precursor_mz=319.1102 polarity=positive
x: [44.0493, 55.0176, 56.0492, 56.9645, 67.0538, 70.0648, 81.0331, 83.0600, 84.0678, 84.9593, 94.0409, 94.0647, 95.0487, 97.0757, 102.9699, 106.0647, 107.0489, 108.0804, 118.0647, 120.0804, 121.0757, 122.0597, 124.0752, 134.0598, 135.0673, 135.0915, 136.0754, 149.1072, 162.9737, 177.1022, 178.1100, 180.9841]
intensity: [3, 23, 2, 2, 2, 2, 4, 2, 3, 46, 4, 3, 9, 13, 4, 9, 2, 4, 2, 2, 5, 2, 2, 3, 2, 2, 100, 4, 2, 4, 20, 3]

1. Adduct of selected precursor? [M+H-H2O]+
2. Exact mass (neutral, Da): 336.1144
3. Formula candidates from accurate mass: C9H14F6N6O (+0.5 ppm), C10H23Cl2FN4O3 (+1.1 ppm), C16H20N2O4S (-2.6 ppm), C10H19F3N2O7 (-2.8 ppm), C8H19ClF2N6O4 (+3.1 ppm); 42 CHNOPSFCl formulas within 5 ppm
4. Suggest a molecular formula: C16H20N2O4S
5. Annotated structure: O=S(=O)(c1ccccc1)N1CCN(CC(O)c2ccco2)CC1
6. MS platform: Orbitrap ID-X
7. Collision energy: NCE 60%
